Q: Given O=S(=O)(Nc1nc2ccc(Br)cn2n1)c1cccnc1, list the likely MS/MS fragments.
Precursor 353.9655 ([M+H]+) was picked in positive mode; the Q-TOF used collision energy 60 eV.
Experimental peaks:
mz,int,label
211.9691,1.00,
182.9556,0.62,
173.9611,0.36,
156.9528,0.32,
78.0341,0.32,C5H4N+
